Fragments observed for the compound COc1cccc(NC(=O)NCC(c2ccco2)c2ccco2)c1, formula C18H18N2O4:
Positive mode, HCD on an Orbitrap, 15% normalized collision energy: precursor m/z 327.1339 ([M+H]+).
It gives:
Minor (below 5%): m/z 124.0755 [C7H10NO+], 149.0595 [C9H9O2+]
Intermediate (5-30%): m/z 110.0599 [C6H8NO+], 178.0862 [C10H12NO2+], 179.0814 [C9H11N2O2+], 259.1075 [C14H15N2O3+], 327.1325 [C18H19N2O4+]
Dominant (above 30% of base peak): m/z 161.0595 [C10H9O2+], 167.0814 [C8H11N2O2+]
